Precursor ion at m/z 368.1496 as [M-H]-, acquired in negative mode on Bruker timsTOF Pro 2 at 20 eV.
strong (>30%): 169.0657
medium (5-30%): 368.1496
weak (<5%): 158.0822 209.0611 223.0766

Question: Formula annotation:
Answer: C21H23NO5
Question: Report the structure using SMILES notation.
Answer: C1(N(CC(=O)O)C(=O)COc2ccccc2-c2ccccc2)CCOCC1
